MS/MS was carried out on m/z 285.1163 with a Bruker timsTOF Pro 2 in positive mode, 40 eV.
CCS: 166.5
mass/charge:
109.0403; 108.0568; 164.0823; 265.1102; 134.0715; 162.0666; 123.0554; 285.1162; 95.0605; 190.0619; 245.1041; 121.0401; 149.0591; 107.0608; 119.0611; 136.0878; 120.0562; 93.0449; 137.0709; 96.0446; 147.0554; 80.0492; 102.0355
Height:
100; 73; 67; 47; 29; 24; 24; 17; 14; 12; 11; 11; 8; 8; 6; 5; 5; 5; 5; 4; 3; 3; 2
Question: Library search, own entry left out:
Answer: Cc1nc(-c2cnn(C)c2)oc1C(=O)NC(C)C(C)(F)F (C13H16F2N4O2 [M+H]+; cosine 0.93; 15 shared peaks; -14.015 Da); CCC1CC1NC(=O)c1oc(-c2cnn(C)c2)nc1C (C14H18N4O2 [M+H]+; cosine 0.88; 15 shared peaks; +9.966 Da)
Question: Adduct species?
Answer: [M+H]+
Question: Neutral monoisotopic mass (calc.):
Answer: 284.1085
Question: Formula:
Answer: C12H14F2N4O2
Question: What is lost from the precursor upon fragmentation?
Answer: FH (hydrogen fluoride) to 265.1102
Question: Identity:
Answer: N-(2,2-difluoropropyl)-4-methyl-2-(1-methyl-1H-pyrazol-4-yl)-1,3-oxazole-5-carboxamide
Question: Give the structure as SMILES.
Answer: Cc1nc(-c2cnn(C)c2)oc1C(=O)NCC(C)(F)F
